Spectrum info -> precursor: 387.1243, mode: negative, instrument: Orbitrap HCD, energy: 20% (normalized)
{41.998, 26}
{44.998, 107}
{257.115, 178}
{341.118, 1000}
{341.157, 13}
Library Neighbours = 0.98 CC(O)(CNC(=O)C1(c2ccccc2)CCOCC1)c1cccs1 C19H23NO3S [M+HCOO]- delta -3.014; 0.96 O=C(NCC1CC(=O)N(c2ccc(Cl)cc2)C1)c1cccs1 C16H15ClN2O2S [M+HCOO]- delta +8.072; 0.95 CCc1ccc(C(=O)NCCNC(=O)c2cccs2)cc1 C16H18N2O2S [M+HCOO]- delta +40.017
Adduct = [M+HCOO]-
Candidate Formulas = C16H18N6OS (-0.5 ppm), C12H21ClF2N4O3 (-2.7 ppm), C13H19FN6O2S (-3.9 ppm), C15H22F4O2S (-4.6 ppm); 37 CHNOPSFCl formulas within 5 ppm
Formula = C16H18N6OS
Fragments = 341.118 C16H17N6OS-; 257.115 C12H13N6O-
Diagnostic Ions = 41.998 = cyanate
Smiles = Cc1cc(C)n(-c2ccc(NCCNC(=O)c3cccs3)nn2)n1
